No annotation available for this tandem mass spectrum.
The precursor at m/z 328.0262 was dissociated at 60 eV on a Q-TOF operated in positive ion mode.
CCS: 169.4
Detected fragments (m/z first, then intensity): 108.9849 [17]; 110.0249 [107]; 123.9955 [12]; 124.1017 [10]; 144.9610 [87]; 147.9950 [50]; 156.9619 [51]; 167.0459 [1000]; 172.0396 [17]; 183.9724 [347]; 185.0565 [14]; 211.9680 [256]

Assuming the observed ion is [M+H]+, M is 328.0262 - 1.0073 = 327.0189 Da.
Searched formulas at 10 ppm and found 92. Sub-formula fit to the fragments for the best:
C10H10N5O4PS -0.6 ppm, 99%
C9H6FN7O4S +1.0 ppm, 99%
C11H10ClN5O3S -1.1 ppm, 99%
C13H11Cl2N3O3 +3.6 ppm, 100%
C13H11Cl2N3O3 explains the most fragment signal, so it is taken as the formula (+3.6 ppm, 9 rings plus double bonds).
Breaking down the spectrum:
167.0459 C7H7N2O3+, loss of C6H5Cl2N
144.9610 C6H3Cl2+, loss of C7H9N3O3
110.0249 C5H4NO2+, loss of C8H8Cl2N2O
Substructures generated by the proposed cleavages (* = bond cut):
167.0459 *C(=O)c1cn(C)c(=O)n(C)c1=O
144.9610 *c1cccc(Cl)c1Cl
This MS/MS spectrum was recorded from Cn1cc(C(=O)Nc2cccc(Cl)c2Cl)c(=O)n(C)c1=O, which has the formula C13H11Cl2N3O3.
